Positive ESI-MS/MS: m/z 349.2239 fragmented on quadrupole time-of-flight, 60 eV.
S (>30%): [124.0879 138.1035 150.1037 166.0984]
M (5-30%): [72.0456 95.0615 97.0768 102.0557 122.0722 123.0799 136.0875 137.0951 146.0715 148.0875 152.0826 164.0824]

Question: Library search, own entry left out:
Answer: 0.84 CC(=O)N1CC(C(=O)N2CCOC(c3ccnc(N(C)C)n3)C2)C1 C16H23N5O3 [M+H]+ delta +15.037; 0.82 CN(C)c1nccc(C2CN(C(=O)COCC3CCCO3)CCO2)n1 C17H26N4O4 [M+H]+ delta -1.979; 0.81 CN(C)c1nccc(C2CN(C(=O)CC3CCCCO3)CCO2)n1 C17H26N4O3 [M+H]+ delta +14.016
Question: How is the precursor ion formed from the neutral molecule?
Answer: [M+H]+
Question: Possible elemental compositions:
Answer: C18H28N4O3 (+1.4 ppm), C17H33ClN2O3 (-3.9 ppm), C12H29N8O2P (+4.3 ppm), C16H27F3N4O (+8.4 ppm), C18H33FO3S (+9.1 ppm); 21 CHNOPSFCl formulas within 10 ppm
Question: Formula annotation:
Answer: C18H28N4O3
Question: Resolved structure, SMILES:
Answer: CN(C)c1nccc(C2CN(C(=O)COC3CCCCC3)CCO2)n1
